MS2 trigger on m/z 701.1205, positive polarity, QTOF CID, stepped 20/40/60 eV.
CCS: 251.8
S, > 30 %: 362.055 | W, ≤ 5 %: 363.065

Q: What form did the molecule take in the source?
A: [2M+Na]+
Q: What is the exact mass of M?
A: 339.0653
Q: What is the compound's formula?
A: C15H12F3N3OS
